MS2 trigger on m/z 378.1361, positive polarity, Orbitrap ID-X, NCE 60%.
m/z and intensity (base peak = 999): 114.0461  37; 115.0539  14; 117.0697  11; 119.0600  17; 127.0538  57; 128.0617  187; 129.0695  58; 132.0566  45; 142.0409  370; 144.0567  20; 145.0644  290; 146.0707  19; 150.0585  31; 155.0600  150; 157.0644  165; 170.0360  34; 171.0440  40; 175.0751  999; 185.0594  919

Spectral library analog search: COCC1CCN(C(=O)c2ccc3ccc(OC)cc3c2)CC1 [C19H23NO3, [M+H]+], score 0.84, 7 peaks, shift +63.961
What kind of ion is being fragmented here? [M+H]+
What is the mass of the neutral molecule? 377.1288
Candidate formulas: C20H16FN5O2 (+0.1 ppm), C21H20N3O2P (-1.3 ppm), C12H26ClFN3O5P (+1.5 ppm), C17H22F3NO3S (+4.2 ppm); 54 CHNOPSFCl formulas within 5 ppm
Formula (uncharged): C20H16FN5O2
Inferred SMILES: COc1ccc(C(=O)Nc2ccc(F)c(-n3nnnc3C)c2)c2ccccc12
